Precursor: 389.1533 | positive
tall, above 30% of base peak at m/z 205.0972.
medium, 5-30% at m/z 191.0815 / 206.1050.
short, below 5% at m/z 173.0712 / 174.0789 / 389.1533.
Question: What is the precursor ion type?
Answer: [M+H]+
Question: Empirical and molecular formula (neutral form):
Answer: C20H24N2O4S
Question: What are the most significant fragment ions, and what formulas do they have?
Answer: 206.1050 C11H14N2O2+; 205.0972 C11H13N2O2+; 191.0815 C10H11N2O2+
Question: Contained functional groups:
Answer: lactam, methoxy, aniline nitrogen, sulfonamide, benzene ring
Question: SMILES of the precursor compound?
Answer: N1(c2cc(NS(=O)(=O)c3c(C)cc(C)cc3C)ccc2OC)CCCC1=O
Question: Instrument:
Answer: Orbitrap ID-X
Question: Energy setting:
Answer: 30% (normalized)
